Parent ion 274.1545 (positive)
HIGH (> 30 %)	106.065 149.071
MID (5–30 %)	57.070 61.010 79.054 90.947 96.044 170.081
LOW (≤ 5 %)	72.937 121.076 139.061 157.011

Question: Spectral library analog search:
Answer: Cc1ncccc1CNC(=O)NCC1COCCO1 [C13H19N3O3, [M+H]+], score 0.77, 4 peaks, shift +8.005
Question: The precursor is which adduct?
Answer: [M+H]+
Question: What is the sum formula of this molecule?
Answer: C15H19N3O2
Question: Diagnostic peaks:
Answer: 57.070 = butyl cation
Question: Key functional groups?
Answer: amide; pyridine
Question: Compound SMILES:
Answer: CCc1cccnc1NC(=O)c1cc(C(C)(C)C)on1
Question: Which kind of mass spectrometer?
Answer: Orbitrap ID-X
Question: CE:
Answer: 60% (normalized)
